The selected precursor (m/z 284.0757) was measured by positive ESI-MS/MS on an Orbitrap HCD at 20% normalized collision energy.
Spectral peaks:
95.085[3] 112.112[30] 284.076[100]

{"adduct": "[M+H]+", "neutral_mass": "283.0684", "formula": "C12H18BrN3", "smiles": "CC1CCC(CNc2ccc(Br)cn2)NC1"}
